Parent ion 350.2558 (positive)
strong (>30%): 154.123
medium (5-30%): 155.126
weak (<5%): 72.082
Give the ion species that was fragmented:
[M+H]+
Determine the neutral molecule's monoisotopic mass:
349.2478
Formulas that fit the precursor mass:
C18H31N5O2 (+2.1 ppm), C13H32ClN9 (+4.6 ppm), C15H35N5O2S (-7.5 ppm), C23H31N3 (-9.4 ppm); 12 CHNOPSFCl formulas within 10 ppm
MolecularFormula:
C18H31N5O2
Major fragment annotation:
154.123 C9H16NO+
Compound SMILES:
CN(C)CCn1ccc(NC(=O)CC2(N3CCOCC3)CCCC2)n1
Instrument:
Bruker timsTOF Pro 2
Collision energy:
40 eV
CCS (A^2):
186.9
